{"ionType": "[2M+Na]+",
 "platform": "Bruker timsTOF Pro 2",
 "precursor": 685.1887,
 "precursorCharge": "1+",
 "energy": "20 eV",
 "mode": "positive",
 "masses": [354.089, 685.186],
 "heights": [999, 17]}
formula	C16H17N3O3S
